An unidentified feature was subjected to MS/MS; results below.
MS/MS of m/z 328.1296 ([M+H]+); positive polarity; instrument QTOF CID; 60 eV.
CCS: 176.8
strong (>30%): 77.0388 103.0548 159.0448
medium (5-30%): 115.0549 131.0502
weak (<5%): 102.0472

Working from [M+H]+: M = 328.1296 - 1.0073 = 327.1223 Da.
A 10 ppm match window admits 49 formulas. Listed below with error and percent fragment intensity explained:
C10H17N9O2S -0.8 ppm, 100%
C17H17N3O4 +1.3 ppm, 100%
C14H18FN3O5 -2.2 ppm, 100%
C15H22NO5P -3.8 ppm, 100%
Parsimony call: C17H17N3O4 (+1.3 ppm, RDBE 11) beats C10H17N9O2S, which covers the fragments equally but needs more heteroatom kinds.
Fragments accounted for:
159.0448 C10H7O2+, loss of C7H11N3O2
131.0502 C9H7O+, loss of C8H11N3O3
115.0549 C9H7+, loss of C8H11N3O4
103.0548 C8H7+, loss of C9H11N3O4
102.0472 C8H6+, loss of C9H12N3O4
77.0388 C6H5+, loss of C11H13N3O4; phenyl
The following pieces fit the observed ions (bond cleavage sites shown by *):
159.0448 *C(=O)c1oc2ccccc2c1C
131.0502 *c1oc2ccccc2c1C
Annotated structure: 3-(5-methyl-1,3,4-oxadiazol-2-yl)-4-(3-methyl-1-benzofuran-2-carbonyl)morpholine (C17H17N3O4), Cc1nnc(C2COCCN2C(=O)c2oc3ccccc3c2C)o1
Without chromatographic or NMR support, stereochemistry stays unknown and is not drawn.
